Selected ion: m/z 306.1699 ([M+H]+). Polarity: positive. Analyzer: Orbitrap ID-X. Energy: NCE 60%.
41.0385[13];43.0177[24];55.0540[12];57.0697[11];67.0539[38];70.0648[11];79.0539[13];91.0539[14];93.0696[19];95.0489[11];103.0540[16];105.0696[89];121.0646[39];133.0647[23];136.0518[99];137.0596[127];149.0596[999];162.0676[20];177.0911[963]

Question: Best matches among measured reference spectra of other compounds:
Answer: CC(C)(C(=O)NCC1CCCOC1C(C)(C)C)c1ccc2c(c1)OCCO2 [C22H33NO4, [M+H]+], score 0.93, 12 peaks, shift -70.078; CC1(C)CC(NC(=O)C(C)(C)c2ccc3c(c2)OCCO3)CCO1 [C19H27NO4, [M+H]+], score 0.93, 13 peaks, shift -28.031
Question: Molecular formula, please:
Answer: C17H23NO4
Question: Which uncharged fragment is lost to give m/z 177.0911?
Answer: C6H11NO2
Question: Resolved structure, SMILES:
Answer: CC(C)(C(=O)NC1CCOCC1)c1ccc2c(c1)OCCO2
